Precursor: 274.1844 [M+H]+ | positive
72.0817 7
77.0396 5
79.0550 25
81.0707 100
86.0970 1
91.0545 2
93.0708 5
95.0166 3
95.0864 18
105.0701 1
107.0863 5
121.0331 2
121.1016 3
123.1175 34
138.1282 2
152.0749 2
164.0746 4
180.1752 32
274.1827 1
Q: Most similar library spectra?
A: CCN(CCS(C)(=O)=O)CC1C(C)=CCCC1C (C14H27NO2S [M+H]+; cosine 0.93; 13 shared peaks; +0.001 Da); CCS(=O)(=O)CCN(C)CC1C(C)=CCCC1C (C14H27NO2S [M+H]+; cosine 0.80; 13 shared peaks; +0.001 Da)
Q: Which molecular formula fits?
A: C14H27NO2S
Q: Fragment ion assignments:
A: 180.1752 C12H22N+, 123.1175 C9H15+, 95.0864 C7H11+, 93.0708 C7H9+, 81.0707 C6H9+, 79.0550 C6H7+, 77.0396 C6H5+, 72.0817 C4H10N+
Q: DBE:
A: 2
Q: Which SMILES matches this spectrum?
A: CC1=CCCC(C)C1CN(C)C(C)CS(C)(=O)=O
Q: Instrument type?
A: Bruker timsTOF Pro 2
Q: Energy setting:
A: 40 eV
Q: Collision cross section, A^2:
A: 163.2
